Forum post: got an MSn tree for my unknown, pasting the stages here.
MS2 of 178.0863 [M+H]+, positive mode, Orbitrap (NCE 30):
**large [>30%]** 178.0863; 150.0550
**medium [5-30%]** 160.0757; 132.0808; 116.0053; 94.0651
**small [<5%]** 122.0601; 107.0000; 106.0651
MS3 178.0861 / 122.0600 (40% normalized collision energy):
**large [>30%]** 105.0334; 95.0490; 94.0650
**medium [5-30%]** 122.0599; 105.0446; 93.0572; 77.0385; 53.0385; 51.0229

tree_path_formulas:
C10H12NO2+, minus C3H4O gives C7H8NO+
Which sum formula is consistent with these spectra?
C10H11NO2
Predicted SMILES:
O=C(O)c1cccc2c1CCCN2
What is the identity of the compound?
1,2,3,4-tetrahydroquinoline-5-carboxylic acid
